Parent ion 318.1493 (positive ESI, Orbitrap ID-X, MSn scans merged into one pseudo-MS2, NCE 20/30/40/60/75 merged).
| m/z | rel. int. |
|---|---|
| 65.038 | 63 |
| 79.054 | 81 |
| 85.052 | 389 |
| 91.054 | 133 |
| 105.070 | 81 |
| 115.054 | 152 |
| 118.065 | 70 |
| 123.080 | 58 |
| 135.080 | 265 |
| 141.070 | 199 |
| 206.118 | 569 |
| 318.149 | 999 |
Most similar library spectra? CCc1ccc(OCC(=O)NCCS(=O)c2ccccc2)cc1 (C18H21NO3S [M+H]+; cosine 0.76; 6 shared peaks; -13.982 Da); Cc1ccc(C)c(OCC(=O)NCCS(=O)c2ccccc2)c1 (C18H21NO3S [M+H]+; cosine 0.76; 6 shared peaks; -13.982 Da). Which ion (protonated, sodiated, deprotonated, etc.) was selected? [M+H]+. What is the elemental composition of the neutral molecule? C18H20FNO3. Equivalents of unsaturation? 9. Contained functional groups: amide; benzene ring; aryl fluoride. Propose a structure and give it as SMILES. Cc1cc(C)cc(OCC(=O)NCCOc2ccc(F)cc2)c1.
